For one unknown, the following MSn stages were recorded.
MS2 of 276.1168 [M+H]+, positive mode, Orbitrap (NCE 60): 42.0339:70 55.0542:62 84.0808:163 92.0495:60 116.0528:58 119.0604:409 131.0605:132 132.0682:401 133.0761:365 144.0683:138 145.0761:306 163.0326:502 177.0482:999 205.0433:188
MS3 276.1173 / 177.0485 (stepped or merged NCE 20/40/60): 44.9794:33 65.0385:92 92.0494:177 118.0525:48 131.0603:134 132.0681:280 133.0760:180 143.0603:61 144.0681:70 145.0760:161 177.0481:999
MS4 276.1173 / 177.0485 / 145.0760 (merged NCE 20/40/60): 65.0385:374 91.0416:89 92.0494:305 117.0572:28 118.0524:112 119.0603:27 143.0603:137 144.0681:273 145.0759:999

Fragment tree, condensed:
C14H18N3OS+, minus C5H9NO gives C9H9N2S+, minus S gives C9H9N2+
FORMULA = C14H17N3OS
SMILES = CC1CN(C(=O)CSc2nc3ccccc3n2C)C1
